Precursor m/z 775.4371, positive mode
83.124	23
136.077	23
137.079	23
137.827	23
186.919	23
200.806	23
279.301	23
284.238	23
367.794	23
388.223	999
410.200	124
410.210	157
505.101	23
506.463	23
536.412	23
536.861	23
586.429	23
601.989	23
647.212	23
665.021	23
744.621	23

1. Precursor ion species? [2M+H]+
2. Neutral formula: C21H29N3O4
3. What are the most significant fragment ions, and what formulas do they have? 388.223 C21H30N3O4+
4. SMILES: COc1cc2c(cc1OC)CN(CC(=O)N1CC(NC(=O)C3CCC3)C1)CC2
5. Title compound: N-{1-[2-(6,7-dimethoxy-1,2,3,4-tetrahydroisoquinolin-2-yl)acetyl]azetidin-3-yl}cyclobutanecarboxamide
6. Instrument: Bruker timsTOF Pro 2
7. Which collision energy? 40 eV
8. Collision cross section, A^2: 271.4
